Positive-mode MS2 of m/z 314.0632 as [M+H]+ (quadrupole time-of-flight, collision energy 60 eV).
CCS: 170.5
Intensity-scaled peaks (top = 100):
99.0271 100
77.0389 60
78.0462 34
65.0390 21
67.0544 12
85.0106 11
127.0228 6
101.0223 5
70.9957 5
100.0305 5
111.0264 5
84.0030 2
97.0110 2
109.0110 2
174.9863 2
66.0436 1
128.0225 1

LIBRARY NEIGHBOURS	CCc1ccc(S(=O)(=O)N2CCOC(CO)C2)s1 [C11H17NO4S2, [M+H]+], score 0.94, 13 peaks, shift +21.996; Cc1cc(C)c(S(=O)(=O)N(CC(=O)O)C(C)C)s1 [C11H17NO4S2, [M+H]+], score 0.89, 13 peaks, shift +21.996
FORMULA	C12H15N3O3S2
PRECURSOR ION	C12H16N3O3S2+
SMILES	CCc1ccc(S(=O)(=O)NCc2nc(C3CC3)no2)s1
